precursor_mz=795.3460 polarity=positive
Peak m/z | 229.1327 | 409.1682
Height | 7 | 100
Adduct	[2M+Na]+
Formula	C20H26N4O2S
Instrument	Bruker timsTOF Pro 2
Collision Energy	40 eV
Ccs	287.4
